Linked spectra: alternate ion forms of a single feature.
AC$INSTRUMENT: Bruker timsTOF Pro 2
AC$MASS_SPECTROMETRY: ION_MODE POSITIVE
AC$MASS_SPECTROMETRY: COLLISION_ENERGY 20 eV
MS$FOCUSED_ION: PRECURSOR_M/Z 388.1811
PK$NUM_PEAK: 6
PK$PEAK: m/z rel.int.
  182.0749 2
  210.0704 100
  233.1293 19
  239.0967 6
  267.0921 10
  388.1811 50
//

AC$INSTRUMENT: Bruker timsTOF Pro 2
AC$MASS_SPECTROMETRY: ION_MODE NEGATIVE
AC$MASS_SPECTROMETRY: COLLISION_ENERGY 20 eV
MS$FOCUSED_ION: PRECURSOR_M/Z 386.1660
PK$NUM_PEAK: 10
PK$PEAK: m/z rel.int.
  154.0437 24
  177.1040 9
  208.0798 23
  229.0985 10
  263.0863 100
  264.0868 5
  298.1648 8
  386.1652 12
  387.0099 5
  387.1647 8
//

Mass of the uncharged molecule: 387.1738 from 388.1811 as [M+H]+; 387.1733 from 386.1660 as [M-H]-.
{"formula": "C19H25N5O2S", "fragments": "from the [M-H]- precursor, 263.0863 C13H15N2O2S-; 177.1040 C10H13N2O-; 154.0437 C6H8N3S-", "smiles": "C=CCn1c(C)nnc1SC(C)C(=O)NCC(=O)Nc1c(C)cccc1C"}
